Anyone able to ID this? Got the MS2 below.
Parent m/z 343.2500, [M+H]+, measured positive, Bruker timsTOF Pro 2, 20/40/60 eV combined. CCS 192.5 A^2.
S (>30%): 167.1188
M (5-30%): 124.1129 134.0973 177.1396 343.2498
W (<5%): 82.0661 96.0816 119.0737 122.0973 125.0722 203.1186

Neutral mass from [M+H]+: 343.2500 - 1.0073 = 342.2427 Da.
A 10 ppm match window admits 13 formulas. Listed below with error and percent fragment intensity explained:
C17H31FN4O2 -1.1 ppm, 99%
C20H30N4O +2.2 ppm, 100%
C18H35N2O2P -2.6 ppm, 99%
C17H34N4OS -7.6 ppm, 99%
The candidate C20H30N4O wins on explained fragment intensity; error +2.2 ppm, RDBE 8.
Observed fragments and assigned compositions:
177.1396 C11H17N2+, loss of C9H14N2O
167.1188 C9H15N2O+, loss of C11H16N2
134.0973 C9H12N+, loss of C11H19N3O
124.1129 C8H14N+, loss of C12H17N3O
122.0973 C8H12N+, loss of C12H19N3O
Substructures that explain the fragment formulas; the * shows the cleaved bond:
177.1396 *N1CCN(c2ccccc2C)CC1
167.1188 *C(=O)NC1CCN(C2CC2)CC1
124.1129 *C1CCN(C2CC2)CC1
122.0973 *C1CCN(C2CC2)CC1
Record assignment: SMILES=C1CN(C2CC2)CCC1NC(=O)N1CCN(c2ccccc2C)CC1; formula=C20H30N4O
